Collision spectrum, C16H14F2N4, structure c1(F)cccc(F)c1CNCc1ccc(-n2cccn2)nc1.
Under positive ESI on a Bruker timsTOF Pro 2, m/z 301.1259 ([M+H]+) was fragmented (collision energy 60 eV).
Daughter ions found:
<78.0346, 22>(C5H4N+)  <91.0550, 11>(C7H7+)  <92.0503, 25>(C6H6N+)  <105.0453, 6>(C6H5N2+)  <117.0579, 39>  <118.0531, 5>(C7H6N2+)  <119.0607, 10>(C7H7N2+)  <127.0360, 100>(C7H5F2+)  <130.0661, 5>  <131.0611, 25>  <145.0640, 10>(C8H7N3+)  <146.0720, 19>(C8H8N3+)  <158.0720, 6>(C9H8N3+)  <159.0796, 6>(C9H9N3+)  <160.0868, 4>(C9H10N3+)  <173.0832, 8>(C9H9N4+)
